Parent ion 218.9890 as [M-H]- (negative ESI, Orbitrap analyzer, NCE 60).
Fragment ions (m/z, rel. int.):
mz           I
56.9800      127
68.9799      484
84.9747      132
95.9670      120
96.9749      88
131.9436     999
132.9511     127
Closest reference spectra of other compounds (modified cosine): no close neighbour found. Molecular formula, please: C8H9ClO3S. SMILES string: Clc1sc(C(=O)O)cc1OC(C)C.
